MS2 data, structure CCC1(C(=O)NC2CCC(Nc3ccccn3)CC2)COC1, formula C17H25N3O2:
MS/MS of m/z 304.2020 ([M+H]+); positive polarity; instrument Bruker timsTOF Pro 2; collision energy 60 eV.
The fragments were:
95.061(100%) [C5H7N2+]; 81.070(72%) [C6H9+]; 78.034(58%) [C5H4N+]; 79.054(43%) [C6H7+]; 133.077(19%) [C8H9N2+]; 77.039(15%) [C6H5+]; 107.061(8%) [C6H7N2+]; 100.075(6%) [C5H10NO+]; 85.064(4%) [C5H9O+]; 67.053(4%) [C5H7+]; 70.066(3%) [C4H8N+]; 119.061(3%) [C7H7N2+]; 83.050(3%) [C5H7O+]; 65.040(2%) [C5H5+]; 180.138(2%); 80.062(2%) [C6H8+]
CCS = 172.6
